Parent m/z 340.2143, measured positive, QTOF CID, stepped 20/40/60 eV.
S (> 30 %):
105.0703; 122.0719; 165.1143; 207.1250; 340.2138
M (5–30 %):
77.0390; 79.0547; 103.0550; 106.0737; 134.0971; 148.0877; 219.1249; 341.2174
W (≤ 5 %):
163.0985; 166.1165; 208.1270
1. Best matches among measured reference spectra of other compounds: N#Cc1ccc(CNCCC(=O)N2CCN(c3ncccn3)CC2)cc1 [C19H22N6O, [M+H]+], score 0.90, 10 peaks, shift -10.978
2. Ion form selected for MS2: [M+H]+
3. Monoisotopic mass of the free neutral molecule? 339.2059
4. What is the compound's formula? C19H25N5O
5. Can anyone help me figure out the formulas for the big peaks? 219.1249 C11H15N4O+; 207.1250 C10H15N4O+; 165.1143 C8H13N4+; 134.0971 C9H12N+; 122.0719 C6H8N3+; 105.0703 C8H9+; 79.0547 C6H7+; 77.0390 C6H5+
6. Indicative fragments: 77.0390 = phenyl
7. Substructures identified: amide; secondary amine; benzene ring; piperazine; pyrimidine
8. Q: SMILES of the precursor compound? Cc1cccc(CNCCC(=O)N2CCN(c3ncccn3)CC2)c1
